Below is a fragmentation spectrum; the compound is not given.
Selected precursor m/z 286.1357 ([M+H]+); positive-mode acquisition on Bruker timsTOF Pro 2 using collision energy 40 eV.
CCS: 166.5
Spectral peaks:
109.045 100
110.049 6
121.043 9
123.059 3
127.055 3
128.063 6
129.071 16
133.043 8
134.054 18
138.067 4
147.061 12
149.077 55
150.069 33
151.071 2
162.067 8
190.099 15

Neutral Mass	285.1277
Precursor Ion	C16H17FN3O+
Fragments	149.077 C10H10F+; 134.054 C9H7F+; 109.045 C7H6F+
Diagnostic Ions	109.045 = fluorobenzyl
Formula	C16H16FN3O
Rdbe	10
Groups	amide, aniline nitrogen, benzene ring, pyridine, pyrrolidine, aryl fluoride
Smiles	Fc1ccc(C2CCCN2c2cc(C(N)=O)ccn2)cc1
